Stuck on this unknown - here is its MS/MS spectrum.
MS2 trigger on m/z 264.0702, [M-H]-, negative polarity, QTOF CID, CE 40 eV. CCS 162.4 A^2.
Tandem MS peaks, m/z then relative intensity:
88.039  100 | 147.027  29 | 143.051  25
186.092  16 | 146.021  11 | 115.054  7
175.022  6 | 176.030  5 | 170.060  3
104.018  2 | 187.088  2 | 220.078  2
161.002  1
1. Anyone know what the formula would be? C13H15NO3S
2. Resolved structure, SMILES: CN(CC(=O)O)C(=O)C1SCCc2ccccc21
